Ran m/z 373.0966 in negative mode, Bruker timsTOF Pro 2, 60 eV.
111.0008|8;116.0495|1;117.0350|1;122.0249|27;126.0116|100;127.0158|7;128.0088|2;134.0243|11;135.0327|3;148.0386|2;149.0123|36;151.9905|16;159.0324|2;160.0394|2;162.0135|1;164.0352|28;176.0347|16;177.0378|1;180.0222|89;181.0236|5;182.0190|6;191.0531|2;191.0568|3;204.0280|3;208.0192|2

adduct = [M-H]-
formula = C19H19ClN2O4
smiles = C1C(=O)N(c2ccc(OC)cc2OC)CC1C(=O)Nc1ccc(Cl)cc1
